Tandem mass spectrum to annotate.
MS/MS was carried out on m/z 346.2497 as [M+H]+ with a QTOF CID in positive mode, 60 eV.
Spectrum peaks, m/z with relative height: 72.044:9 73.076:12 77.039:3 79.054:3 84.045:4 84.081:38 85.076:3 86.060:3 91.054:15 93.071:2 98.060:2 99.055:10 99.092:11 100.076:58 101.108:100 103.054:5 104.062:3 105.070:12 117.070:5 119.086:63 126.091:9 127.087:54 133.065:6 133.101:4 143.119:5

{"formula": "C20H31N3O2", "smiles": "CC(=O)N1CCCN(C(=O)NCC(C)(C)c2ccc(C)cc2C)CC1"}
